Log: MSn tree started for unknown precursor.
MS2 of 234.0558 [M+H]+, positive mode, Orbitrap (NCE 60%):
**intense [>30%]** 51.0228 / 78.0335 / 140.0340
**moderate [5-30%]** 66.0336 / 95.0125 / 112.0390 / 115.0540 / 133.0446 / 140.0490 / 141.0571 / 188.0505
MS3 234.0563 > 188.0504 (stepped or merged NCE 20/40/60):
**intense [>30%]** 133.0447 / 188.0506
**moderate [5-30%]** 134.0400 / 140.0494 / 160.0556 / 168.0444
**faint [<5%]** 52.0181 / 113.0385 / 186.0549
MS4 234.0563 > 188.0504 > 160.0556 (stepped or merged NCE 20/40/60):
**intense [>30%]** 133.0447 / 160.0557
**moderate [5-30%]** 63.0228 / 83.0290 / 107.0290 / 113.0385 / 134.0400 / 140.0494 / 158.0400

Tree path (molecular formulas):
C12H9FNO3+ -(CH2O2)-> C11H7FNO+ -(CO)-> C10H7FN+
Composition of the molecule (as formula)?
C12H8FNO3
Name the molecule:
6-(2-fluorophenoxy)pyridine-3-carboxylic acid
Predicted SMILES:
O=C(O)c1ccc(Oc2ccccc2F)nc1
